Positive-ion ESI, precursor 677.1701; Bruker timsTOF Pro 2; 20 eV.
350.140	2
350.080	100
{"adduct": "[2M+Na]+", "formula": "C18H14FNO4", "fragments": "350.080 C18H14FNNaO4+"}
